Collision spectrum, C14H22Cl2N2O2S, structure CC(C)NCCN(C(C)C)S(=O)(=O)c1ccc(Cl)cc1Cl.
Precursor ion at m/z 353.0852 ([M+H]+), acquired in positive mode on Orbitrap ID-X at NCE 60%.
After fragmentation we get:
44.0496 : 100 C2H6N+; 58.0652 : 3 C3H8N+; 72.0808 : 18 C4H10N+; 86.0965 : 62 C5H12N+; 126.9946 : 5; 128.0025 : 6; 160.9557 : 43; 162.9715 : 4; 172.9671 : 34; 208.9230 : 62 C6H3Cl2O2S+; 251.9653 : 6 C8H8Cl2NO2S+.
